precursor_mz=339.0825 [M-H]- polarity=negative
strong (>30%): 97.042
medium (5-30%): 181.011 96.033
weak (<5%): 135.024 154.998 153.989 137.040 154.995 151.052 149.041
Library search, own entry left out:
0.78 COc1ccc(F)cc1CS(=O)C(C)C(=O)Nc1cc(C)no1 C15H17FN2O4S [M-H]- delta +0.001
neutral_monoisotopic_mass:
340.0893
Best-fit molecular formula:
C15H17FN2O4S
Precursor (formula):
C15H16FN2O4S-
Can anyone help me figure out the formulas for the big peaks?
154.998 C7H4FOS-, 96.033 C4H4N2O-
Substructure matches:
amide, methoxy, benzene ring, aryl fluoride
Any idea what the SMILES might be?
c1(NC(=O)C(C)S(=O)Cc2ccc(OC)c(F)c2)cc(C)no1
Instrument:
Bruker timsTOF Pro 2
Collision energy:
60 eV
CCS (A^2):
179.8
